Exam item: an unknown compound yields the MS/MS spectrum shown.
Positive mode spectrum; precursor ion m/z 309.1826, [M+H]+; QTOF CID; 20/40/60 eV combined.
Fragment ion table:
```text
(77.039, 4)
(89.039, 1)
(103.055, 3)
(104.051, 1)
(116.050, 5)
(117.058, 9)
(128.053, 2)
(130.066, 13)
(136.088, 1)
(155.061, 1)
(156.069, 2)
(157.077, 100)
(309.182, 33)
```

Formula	C17H20N6
Smiles	Cc1nc2n(n1)CC(NCc1ccn(-c3ccccc3)n1)CC2
